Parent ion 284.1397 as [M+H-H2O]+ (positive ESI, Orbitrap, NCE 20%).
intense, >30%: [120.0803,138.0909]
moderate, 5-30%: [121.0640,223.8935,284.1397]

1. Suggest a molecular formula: C16H19N3O3
2. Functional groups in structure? ketone; alcohol; secondary amine; benzene ring; piperidine; pyrimidine
3. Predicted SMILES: O=C(CC1NCCCC1O)Cn1cnc2ccccc2c1=O
4. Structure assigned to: Febrifugine
5. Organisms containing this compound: Hydrangea febrifuga, Hydrangea macrophylla
